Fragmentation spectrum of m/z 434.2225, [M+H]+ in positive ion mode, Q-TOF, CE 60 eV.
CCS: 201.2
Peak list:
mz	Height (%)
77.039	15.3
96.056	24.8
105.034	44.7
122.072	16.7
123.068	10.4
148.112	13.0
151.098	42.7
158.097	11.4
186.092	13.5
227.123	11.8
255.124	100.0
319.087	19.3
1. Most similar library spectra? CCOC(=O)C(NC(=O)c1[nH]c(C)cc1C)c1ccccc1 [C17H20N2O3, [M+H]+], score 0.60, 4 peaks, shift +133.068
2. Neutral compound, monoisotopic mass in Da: 433.2148
3. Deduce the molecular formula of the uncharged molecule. C21H31N5O3S
4. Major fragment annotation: 319.087 C14H15N4O3S+; 227.123 C11H19N2OS+; 151.098 C7H11N4+; 148.112 C10H14N+; 122.072 C6H8N3+; 105.034 C7H5O+; 96.056 C4H6N3+; 77.039 C6H5+
5. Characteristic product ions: 105.034 = benzoyl, 77.039 = phenyl
6. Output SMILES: c1(C2CCCN(S(=O)(=O)c3ccc(C(=O)N(CC)CC)cc3)C2)nncn1C(C)C
7. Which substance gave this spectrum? N,N-diethyl-4-({3-[4-(propan-2-yl)-4H-1,2,4-triazol-3-yl]piperidin-1-yl}sulfonyl)benzamide
